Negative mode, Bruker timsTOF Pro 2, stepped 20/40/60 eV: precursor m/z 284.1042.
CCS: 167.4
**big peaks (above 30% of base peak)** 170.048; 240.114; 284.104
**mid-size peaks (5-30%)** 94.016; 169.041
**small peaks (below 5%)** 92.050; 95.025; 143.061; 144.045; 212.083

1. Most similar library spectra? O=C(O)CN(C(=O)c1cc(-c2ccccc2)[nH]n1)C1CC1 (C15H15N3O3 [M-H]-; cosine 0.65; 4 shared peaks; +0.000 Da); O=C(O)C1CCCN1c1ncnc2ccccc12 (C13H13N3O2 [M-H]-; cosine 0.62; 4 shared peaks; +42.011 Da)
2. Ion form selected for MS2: [M-H]-
3. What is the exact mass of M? 285.1113
4. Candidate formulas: C15H15N3O3 (+0.5 ppm), C12H16FN3O4 (-3.5 ppm), C9H16N7O2P (+4.1 ppm), C8H20N3O6P (+8.8 ppm), C13H14F3N3O (+9.0 ppm); 30 CHNOPSFCl formulas within 10 ppm
5. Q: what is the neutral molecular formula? C15H15N3O3
6. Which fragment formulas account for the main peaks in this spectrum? 240.114 C14H14N3O-, 170.048 C10H6N2O-, 169.041 C10H5N2O-
7. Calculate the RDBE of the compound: 10
8. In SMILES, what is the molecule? c1ccccc1-n1cncc1C(=O)N1CCCC1C(=O)O
